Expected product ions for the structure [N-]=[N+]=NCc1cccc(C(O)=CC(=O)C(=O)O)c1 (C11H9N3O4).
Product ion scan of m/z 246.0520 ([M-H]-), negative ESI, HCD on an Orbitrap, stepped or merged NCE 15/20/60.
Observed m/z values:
[174.0672|1.00[C9H8N3O-] 119.0501|0.02[C8H7O-] 42.0094|0.26[N3-] 41.0029|0.04[C2HO-]]
